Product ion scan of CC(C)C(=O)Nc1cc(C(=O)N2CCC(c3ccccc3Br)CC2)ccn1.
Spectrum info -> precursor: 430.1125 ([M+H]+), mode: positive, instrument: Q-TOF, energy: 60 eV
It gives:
m/e|rel. int.|assignment
66.0340|5|C4H4N+
78.0339|21|C5H4N+
93.0449|14|C5H5N2+
94.0528|5|C5H6N2+
95.0608|100|C5H7N2+
106.0293|5|C6H4NO+
109.0766|4|
116.0626|6|C9H8+
121.0403|23|C6H5N2O+
123.0559|46|C6H7N2O+
129.0706|17|C10H9+
138.0664|6|
143.0861|9|C11H11+
144.0936|26|C11H12+
168.9650|8|C7H6Br+
238.0230|7|C11H13BrN+
240.0214|9|
360.0713|31|C17H19BrN3O+
Collision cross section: 207.7
